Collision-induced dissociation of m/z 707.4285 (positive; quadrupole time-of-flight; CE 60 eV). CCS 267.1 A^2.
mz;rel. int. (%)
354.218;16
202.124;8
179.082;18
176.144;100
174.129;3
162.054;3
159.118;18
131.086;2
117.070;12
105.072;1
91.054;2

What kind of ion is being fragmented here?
[2M+H]+
Give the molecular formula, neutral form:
C21H27N3O2
Which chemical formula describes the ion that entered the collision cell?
C42H55N6O4+
For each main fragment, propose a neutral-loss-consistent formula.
354.218 C21H28N3O2+, 179.082 C9H11N2O2+, 176.144 C12H18N+, 159.118 C12H15+, 117.070 C9H9+
What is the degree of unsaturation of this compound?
10
Which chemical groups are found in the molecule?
amide, benzene ring, pyrrolidine
SMILES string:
CCc1c(C(=O)N2C(C)CC(c3ccccc3)C2C)[nH]c(C)c1C(N)=O
